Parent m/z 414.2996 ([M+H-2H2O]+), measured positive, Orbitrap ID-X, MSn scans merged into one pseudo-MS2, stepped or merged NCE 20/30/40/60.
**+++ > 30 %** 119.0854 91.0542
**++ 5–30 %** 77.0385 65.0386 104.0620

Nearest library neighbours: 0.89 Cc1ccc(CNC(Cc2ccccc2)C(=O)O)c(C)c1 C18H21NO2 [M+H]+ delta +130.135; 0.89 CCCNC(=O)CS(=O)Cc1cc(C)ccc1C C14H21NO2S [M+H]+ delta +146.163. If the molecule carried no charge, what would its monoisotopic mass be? 449.3141. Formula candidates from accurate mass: C26H43NO5 (-1.5 ppm), C19H40FN7O4 (+1.9 ppm), C19H43N7O3S (-3.0 ppm), C20H41F2N7S (+5.0 ppm); 16 CHNOPSFCl formulas within 5 ppm. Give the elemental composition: C26H43NO5. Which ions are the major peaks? 119.0854 C9H11+; 104.0620 C8H8+; 91.0542 C7H7+; 77.0385 C6H5+; 65.0386 C5H5+. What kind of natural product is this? Terpenoids; Steroids; Cholane steroids. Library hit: Glycodeoxycholic acid. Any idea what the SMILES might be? CC(CCC(=O)NCC(=O)O)C1CCC2C3CCC4CC(O)CCC4(C)C3CC(O)C12C. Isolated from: Streptomyces nigra, Caenorhabditis elegans.
